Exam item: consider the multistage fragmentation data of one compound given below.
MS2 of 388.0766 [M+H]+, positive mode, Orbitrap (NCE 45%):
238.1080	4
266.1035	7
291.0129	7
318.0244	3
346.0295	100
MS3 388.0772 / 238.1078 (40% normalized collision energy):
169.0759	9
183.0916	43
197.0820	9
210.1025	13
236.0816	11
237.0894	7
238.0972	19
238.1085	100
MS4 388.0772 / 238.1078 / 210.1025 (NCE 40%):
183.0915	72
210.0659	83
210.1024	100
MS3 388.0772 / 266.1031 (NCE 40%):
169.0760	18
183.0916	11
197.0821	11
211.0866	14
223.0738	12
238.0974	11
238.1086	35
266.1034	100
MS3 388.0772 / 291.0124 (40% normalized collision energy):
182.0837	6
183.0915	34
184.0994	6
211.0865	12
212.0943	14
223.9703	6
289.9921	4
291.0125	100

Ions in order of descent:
C17H19BrN5O+, minus C4H7BrO gives C13H12N5+, minus N2 gives C13H12N3+
C17H19BrN5O+, minus C3H7Br gives C14H12N5O+
Formula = C17H18BrN5O
Smiles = Cc1nc(-c2cn3c(n2)-c2ccc(Br)cc2OCC3)n(C(C)C)n1
